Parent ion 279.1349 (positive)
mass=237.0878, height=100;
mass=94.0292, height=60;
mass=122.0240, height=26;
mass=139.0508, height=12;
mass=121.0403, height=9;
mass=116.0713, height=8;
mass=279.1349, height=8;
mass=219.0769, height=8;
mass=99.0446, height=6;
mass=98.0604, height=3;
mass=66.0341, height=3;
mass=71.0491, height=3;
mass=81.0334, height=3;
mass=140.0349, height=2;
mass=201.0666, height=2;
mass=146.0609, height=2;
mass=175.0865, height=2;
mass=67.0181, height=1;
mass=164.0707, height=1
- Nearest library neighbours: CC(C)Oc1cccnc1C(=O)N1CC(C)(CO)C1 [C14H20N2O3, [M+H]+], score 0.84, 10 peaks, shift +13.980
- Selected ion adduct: [M+H]+
- So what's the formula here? C14H18N2O4
- Fragment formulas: 237.0878 C11H13N2O4+, 219.0769 C11H11N2O3+, 139.0508 C6H7N2O2+, 122.0240 C6H4NO2+, 121.0403 C6H5N2O+, 116.0713 C5H10NO2+, 99.0446 C5H7O2+, 94.0292 C5H4NO+
- Molecular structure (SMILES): CC(C)Oc1cccnc1C(=O)NC1CC(C(=O)O)C1
- Instrument: Bruker timsTOF Pro 2
- Collision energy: 20/40/60 eV combined
- CCS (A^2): 167.2
